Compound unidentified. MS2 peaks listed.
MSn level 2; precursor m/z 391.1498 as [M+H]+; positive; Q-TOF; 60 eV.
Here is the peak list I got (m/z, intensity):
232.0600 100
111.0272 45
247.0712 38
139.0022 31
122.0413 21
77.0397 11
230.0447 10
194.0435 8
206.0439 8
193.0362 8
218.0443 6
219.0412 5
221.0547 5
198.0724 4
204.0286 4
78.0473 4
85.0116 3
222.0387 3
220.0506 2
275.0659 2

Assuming [M+H]+, subtracting the adduct gives 391.1498 - 1.0073 = 390.1425 Da for the neutral.
137 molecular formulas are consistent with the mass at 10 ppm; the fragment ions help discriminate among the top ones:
C17H24F2N2O4S +0.1 ppm, 95%
C19H22N2O7 -0.5 ppm, 92%
C20H26N2O2S2 -2.7 ppm, 87%
C11H25F2N6O3PS +2.7 ppm, 93%
C20H23FN2O3S +3.0 ppm, 100%
The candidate C20H23FN2O3S wins on explained fragment intensity; error +3.0 ppm, RDBE 10.
Product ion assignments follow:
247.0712 C13H12FN2S+, loss of C7H12O3
232.0600 C13H11FNS+, loss of C7H13NO3
230.0447 C13H9FNS+, loss of C7H15NO3
221.0547 C11H10FN2S+, loss of C9H14O3
218.0443 C12H9FNS+, loss of C8H15NO3
206.0439 C11H9FNS+, loss of C9H15NO3
204.0286 C11H7FNS+, loss of C9H17NO3
194.0435 C10H9FNS+, loss of C10H15NO3
193.0362 C10H8FNS+, loss of C10H16NO3
Fragment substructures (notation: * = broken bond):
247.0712 *NC1CCCc2nc(-c3ccc(F)cc3)sc21
232.0600 *C1CCCc2nc(-c3ccc(F)cc3)sc21
230.0447 *C1CCCc2nc(-c3ccc(F)cc3)sc21
218.0443 *CCCc1nc(-c2ccc(F)cc2)sc1*
Identified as c12nc(-c3ccc(F)cc3)sc1C(NC(=O)CC(C)(C)CC(=O)O)CCC2 (molecular formula C20H23FN2O3S).
